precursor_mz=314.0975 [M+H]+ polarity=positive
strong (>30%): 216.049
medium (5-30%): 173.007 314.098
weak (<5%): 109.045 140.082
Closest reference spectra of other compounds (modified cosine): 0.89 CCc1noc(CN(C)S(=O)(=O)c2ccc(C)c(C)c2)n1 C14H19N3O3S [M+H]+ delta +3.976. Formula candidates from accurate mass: C13H16FN3O3S (+1.9 ppm), C12H15N3O7 (-2.5 ppm), C18H13F2NO2 (-3.9 ppm), C10H15ClF3N5O (-4.8 ppm); 52 CHNOPSFCl formulas within 10 ppm. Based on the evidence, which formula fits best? C13H16FN3O3S. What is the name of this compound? N-[(3-ethyl-1,2,4-oxadiazol-5-yl)methyl]-2-fluoro-N,5-dimethylbenzene-1-sulfonamide. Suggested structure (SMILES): CCc1noc(CN(C)S(=O)(=O)c2cc(C)ccc2F)n1. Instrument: Bruker timsTOF Pro 2. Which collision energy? 20 eV. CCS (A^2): 165.5.
